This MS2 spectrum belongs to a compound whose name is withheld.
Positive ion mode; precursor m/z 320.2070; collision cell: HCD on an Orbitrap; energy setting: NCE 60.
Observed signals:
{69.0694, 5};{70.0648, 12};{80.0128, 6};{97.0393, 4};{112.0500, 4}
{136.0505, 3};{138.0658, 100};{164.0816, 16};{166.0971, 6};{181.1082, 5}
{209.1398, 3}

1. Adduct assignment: [M+H]+
2. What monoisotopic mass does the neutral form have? 319.2008
3. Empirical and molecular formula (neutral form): C16H25N5O2
4. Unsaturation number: 7
5. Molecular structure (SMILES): CCOc1ccc(N2CCN(C(=O)NC3CCCC3)CC2)nn1
